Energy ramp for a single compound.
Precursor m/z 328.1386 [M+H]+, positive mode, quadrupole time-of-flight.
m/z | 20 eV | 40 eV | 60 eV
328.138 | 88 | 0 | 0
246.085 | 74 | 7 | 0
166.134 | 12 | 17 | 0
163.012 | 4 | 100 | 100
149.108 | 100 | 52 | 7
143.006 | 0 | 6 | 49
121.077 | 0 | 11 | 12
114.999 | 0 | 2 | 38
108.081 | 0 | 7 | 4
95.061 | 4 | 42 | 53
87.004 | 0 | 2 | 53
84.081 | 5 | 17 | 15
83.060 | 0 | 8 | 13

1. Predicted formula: C14H16F3N5O
2. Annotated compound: 2-(1-methyl-1H-pyrazol-4-yl)-1-[3-(trifluoromethyl)-1H-pyrazole-5-carbonyl]piperidine
3. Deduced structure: C1CCCN(C(=O)c2cc(C(F)(F)F)n[nH]2)C1c1cnn(C)c1
